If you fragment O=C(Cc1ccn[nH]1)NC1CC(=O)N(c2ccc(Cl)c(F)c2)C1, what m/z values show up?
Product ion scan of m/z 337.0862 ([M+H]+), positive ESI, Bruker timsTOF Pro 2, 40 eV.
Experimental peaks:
m/z | Relative | Ion
----- | ----- | -----
81.045 | 42.1 | 
109.040 | 27.3 | C5H5N2O+
126.067 | 2.3 | C5H8N3O+
135.048 | 3.1 | C8H6FN+
148.056 | 18.4 | C9H7FN+
149.064 | 16.8 | C9H8FN+
156.001 | 18.5 | C7H4ClFN+
170.017 | 5.5 | C8H6ClFN+
177.059 | 7.5 | 
184.033 | 23.9 | C9H8ClFN+
187.044 | 2.2 | C8H9ClFN2+
212.028 | 100.0 | C10H8ClFNO+
